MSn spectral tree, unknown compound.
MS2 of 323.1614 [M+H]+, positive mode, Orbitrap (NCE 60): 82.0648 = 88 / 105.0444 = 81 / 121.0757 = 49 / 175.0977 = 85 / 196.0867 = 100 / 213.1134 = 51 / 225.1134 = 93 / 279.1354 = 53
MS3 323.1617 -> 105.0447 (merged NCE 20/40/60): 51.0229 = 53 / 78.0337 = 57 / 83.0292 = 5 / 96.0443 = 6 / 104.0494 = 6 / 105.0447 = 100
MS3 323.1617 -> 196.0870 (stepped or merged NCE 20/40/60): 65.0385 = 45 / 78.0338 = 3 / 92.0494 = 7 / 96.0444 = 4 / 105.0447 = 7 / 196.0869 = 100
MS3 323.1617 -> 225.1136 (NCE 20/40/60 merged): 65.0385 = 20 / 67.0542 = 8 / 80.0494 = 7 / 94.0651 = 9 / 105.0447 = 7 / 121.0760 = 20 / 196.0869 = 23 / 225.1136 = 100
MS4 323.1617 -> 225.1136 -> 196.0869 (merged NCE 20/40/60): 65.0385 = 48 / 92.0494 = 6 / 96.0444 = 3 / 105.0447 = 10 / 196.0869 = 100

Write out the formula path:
C17H19N6O+ -(C5H9N3O)-> C12H10N3+
Q: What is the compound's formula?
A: C17H18N6O
Q: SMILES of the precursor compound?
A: OCCn1cc(Nc2nc(-c3cccnc3)nc3c2CCC3)cn1
